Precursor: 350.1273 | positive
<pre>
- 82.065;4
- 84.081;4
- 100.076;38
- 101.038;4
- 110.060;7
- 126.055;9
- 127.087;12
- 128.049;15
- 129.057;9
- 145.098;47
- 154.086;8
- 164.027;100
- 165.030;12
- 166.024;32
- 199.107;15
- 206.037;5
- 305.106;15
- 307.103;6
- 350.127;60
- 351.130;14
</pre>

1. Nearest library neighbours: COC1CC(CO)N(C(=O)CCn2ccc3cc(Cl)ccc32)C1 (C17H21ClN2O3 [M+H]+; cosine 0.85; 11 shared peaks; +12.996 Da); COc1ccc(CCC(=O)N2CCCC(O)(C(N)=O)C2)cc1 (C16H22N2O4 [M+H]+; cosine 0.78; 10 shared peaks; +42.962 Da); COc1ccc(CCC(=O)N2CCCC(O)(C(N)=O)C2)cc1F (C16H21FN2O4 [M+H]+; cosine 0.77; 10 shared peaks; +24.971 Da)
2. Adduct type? [M+H]+
3. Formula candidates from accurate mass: C17H20ClN3O3 (+2.0 ppm), C15H22ClF2N3S (+2.6 ppm), C15H24FNO3S2 (+5.3 ppm), C10H23NO12 (-5.7 ppm), C14H19F3N3O2P (+9.5 ppm); 81 CHNOPSFCl formulas within 10 ppm
4. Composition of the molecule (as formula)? C17H20ClN3O3
5. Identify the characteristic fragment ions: 84.081 = tetrahydropyridinium (piperidine type)
6. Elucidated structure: NC(=O)C1(O)CCCN(C(=O)CCn2ccc3cc(Cl)ccc32)C1
7. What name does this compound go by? 1-[3-(5-chloro-1H-indol-1-yl)propanoyl]-3-hydroxypiperidine-3-carboxamide
8. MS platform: Bruker timsTOF Pro 2
9. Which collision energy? 20/40/60 eV combined
10. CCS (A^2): 174.7
